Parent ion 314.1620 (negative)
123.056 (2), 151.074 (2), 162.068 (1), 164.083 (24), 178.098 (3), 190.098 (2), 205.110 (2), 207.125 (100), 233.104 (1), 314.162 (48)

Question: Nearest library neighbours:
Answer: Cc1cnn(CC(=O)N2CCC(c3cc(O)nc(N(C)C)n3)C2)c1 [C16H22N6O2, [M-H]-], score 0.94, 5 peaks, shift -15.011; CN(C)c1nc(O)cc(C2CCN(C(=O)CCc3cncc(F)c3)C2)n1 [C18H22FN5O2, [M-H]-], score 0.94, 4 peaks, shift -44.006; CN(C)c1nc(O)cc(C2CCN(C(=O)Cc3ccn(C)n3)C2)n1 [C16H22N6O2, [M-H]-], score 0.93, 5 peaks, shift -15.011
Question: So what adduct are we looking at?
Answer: [M-H]-
Question: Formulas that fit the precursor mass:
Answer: C16H21N5O2 (-0.8 ppm), C15H26ClN3O2 (-6.6 ppm), C10H23F2N5O4 (-8.0 ppm); 22 CHNOPSFCl formulas within 10 ppm
Question: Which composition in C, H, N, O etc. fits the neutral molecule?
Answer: C16H21N5O2
Question: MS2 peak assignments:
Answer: 207.125 C10H15N4O-, 164.083 C8H10N3O-
Question: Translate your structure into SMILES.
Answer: Cc1cc[nH]c1C(=O)N1CCC(c2cc(O)nc(N(C)C)n2)C1
Question: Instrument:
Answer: Bruker timsTOF Pro 2
Question: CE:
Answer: stepped 20/40/60 eV
Question: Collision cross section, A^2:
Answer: 188.7
